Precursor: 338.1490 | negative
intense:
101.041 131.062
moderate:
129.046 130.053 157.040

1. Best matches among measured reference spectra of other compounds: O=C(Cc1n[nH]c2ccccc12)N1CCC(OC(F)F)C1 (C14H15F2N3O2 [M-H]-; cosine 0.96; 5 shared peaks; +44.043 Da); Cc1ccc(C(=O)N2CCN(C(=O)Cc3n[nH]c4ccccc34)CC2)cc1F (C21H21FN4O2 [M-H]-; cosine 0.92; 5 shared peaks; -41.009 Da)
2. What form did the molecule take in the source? [M-H]-
3. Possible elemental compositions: C17H20F3N3O (+1.3 ppm), C10H23FN7O3P (-6.3 ppm), C12H21N9OS (-8.0 ppm); 45 CHNOPSFCl formulas within 10 ppm
4. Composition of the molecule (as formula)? C17H20F3N3O
5. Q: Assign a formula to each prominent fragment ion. 157.040 C9H5N2O-; 131.062 C8H7N2-; 129.046 C8H5N2-
6. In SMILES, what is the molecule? CN(C(=O)Cc1n[nH]c2ccccc12)C1CCC(C(F)(F)F)CC1
7. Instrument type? Bruker timsTOF Pro 2
8. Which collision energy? 60 eV
9. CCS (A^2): 173.9
